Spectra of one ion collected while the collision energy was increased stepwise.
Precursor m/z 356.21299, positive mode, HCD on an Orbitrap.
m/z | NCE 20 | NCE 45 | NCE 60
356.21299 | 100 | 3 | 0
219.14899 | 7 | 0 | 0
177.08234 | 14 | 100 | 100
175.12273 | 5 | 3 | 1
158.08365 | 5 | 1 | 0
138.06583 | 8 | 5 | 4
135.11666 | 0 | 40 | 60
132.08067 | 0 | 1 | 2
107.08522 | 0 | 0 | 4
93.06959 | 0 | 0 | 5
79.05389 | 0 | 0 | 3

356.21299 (C21H27FN3O+) is most intense at low collision energy but is overtaken by 177.08234 (C10H10FN2+) at high collision energy.
{"adduct": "[M+H]+", "fragments": "177.08234 C10H10FN2+, 135.11666 C10H15+", "formula": "C21H26FN3O", "smiles": "C12CC3CC(C1)CC(C(=O)NCCc1nc4ccc(F)cc4n1C)(C2)C3"}
